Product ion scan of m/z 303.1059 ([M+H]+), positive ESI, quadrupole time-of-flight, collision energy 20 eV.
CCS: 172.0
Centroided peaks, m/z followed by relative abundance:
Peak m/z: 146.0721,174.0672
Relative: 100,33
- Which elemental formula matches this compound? C15H12F2N4O
- Suggested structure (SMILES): CN(CC(=O)Nc1cc(F)cc(F)c1)c1ncccc1C#N
